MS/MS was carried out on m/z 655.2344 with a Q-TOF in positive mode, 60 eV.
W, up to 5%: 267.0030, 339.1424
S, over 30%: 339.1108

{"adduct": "[2M+Na]+", "formula": "C17H17FN2O3"}
